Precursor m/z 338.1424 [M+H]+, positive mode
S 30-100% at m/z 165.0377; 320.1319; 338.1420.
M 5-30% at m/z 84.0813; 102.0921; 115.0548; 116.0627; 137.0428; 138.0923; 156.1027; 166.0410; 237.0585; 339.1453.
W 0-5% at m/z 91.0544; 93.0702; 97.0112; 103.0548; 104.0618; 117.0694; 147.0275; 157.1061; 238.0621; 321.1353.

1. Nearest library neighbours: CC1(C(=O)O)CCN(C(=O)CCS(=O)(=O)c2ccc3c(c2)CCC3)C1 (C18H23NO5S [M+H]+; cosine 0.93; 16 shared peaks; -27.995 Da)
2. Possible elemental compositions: C17H23NO4S (+1.0 ppm), C10H18ClF2N9 (+2.8 ppm), C18H16FN5O (+3.7 ppm), C13H23NO9 (-6.4 ppm), C14H25Cl2N3O2 (+8.1 ppm); 49 CHNOPSFCl formulas within 10 ppm
3. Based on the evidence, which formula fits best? C17H23NO4S
4. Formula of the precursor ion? C17H24NO4S+
5. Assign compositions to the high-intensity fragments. 320.1319 C17H22NO3S+, 237.0585 C12H13O3S+, 165.0377 C9H9OS+, 156.1027 C8H14NO2+, 138.0923 C8H12NO+, 116.0627 C9H8+, 102.0921 C5H12NO+, 84.0813 C5H10N+
6. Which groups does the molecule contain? amide, sulfone, alcohol, benzene ring, piperidine
7. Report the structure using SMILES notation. O=C(CCS(=O)(=O)c1ccc2c(c1)CCC2)N1CCC(O)CC1
8. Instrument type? Bruker timsTOF Pro 2
9. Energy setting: 20/40/60 eV combined
10. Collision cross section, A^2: 184.4
